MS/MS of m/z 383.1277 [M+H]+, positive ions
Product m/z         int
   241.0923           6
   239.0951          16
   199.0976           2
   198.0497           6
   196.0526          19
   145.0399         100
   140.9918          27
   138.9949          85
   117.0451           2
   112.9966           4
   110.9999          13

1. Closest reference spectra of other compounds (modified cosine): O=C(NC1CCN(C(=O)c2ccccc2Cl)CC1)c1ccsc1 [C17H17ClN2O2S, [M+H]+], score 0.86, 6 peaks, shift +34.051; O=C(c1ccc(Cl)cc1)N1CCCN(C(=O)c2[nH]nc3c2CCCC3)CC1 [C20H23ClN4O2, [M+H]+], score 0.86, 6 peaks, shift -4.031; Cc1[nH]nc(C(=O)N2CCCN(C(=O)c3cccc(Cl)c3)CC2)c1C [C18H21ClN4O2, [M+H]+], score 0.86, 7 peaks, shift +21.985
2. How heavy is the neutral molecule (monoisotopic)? 382.1197
3. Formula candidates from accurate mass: C20H19ClN4O2 (+2.0 ppm), C15H24FO8P (+3.0 ppm), C18H20F6S (+3.7 ppm), C12H24Cl2N8S (-4.6 ppm), C15H21F3N2O4S (+7.9 ppm); 148 CHNOPSFCl formulas within 10 ppm
4. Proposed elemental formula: C20H19ClN4O2
5. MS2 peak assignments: 239.0951 C12H16ClN2O+; 196.0526 C10H11ClNO+; 145.0399 C8H5N2O+; 138.9949 C7H4ClO+; 110.9999 C6H4Cl+
6. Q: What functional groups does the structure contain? amide; benzene ring; pyrazole; aryl chloride
7. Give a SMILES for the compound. O=C(c1cccc(Cl)c1)N1CCCN(C(=O)c2n[nH]c3ccccc23)CC1
8. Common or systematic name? 3-[4-(3-chlorobenzoyl)-1,4-diazepane-1-carbonyl]-1H-indazole
9. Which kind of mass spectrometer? Bruker timsTOF Pro 2
10. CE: 40 eV
11. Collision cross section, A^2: 189.7
